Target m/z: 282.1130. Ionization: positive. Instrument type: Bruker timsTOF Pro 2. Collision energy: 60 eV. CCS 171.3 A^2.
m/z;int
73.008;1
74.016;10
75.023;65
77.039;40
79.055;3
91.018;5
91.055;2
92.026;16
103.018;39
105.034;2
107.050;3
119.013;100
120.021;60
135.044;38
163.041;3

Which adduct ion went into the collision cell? [M+H-CH3OH]+. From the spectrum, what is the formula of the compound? C18H19NO4. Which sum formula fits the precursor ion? C17H16NO3+. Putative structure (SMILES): O=C(OC)c1cccc(C(=O)Nc2cccc(C(C)OC)c2)c1.
